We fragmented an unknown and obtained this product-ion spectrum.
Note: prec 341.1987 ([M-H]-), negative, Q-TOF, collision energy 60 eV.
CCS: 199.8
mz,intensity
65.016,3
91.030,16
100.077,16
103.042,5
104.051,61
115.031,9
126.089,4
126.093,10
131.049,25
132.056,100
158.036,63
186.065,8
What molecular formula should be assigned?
C19H26N4O2
Any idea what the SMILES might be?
CC(C)(C)C(=O)NC1CCC(C(=O)Nc2ccc3c[nH]nc3c2)CC1
